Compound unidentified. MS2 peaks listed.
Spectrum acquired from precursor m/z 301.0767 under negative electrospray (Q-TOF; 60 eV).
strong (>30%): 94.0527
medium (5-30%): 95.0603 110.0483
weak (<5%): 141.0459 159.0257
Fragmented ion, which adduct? [M-H]-. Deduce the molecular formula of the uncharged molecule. C14H14N4O2S. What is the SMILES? Cc1n[nH]c(C)c1S(=O)(=O)N1CCc2ccc(C#N)cc21. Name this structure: 1-[(3,5-dimethyl-1H-pyrazol-4-yl)sulfonyl]-2,3-dihydro-1H-indole-6-carbonitrile.
